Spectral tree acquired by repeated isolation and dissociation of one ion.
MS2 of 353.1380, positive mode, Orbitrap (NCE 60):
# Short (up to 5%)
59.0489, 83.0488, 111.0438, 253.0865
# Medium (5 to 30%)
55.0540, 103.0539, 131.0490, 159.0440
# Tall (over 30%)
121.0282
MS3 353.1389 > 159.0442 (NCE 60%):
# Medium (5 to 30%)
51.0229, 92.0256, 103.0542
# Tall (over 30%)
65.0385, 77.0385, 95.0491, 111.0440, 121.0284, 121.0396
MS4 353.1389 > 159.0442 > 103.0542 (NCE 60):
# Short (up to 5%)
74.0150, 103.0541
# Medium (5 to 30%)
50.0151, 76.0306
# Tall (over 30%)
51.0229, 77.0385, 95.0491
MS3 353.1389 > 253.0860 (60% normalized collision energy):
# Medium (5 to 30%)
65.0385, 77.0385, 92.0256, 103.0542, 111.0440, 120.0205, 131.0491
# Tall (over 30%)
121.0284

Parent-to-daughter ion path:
C21H21O5+ -(C11H14O3)-> C10H7O2+ -(C2O2)-> C8H7+
C21H21O5+ -(C5H8O2)-> C16H13O3+
- Determine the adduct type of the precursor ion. [M+H]+
- Deduce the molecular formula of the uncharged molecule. C21H20O5
- Identify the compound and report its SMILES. C#CCOc1ccc(C(=O)c2ccc(OCCCCC(=O)O)cc2)cc1
